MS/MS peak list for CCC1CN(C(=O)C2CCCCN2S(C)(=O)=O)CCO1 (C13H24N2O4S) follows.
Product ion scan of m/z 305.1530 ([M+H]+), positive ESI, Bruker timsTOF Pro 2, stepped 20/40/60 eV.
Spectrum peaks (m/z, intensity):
strong (above 30% of base peak): m/z 84.081 [C5H10N+]; 162.059 [C6H12NO2S+]
medium (5-30%): m/z 164.056; 305.153 [C13H25N2O4S+]
weak (below 5%): m/z 83.073 [C5H9N+]; 116.107 [C6H14NO+]; 222.080
